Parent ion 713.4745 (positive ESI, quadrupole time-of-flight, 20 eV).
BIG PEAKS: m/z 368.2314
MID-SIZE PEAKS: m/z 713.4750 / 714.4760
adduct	[2M+Na]+
formula	C20H31N3O2
fragments	368.2314 C20H31N3NaO2+
